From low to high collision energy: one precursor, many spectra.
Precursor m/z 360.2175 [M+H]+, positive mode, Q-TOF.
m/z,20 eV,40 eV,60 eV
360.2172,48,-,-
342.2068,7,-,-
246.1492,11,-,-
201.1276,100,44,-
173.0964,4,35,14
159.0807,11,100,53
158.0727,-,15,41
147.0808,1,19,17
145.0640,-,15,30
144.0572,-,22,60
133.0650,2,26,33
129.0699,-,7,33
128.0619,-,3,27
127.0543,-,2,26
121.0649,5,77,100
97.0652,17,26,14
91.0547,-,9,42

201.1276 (C14H17O+) rules the low-energy spectrum, and 121.0649 (C8H9O+) rules the high-energy one.
formula	C21H29NO4
name	N-[(3-hydroxy-2-methyloxolan-3-yl)methyl]-2-(4-methoxyphenyl)spiro[3.3]heptane-2-carboxamide
smiles	c1cc(OC)ccc1C1(C(=O)NCC2(O)CCOC2C)CC2(CCC2)C1
